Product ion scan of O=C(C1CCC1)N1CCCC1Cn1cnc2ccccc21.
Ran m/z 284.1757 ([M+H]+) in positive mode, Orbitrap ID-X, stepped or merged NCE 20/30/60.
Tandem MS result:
55.018:3 <C3H3O+> / 55.054:4 <C4H7+> / 84.080:22 <C5H10N+> / 138.091:58 <C8H12NO+> / 166.123:100 <C10H16NO+> / 284.176:7 <C17H22N3O+>
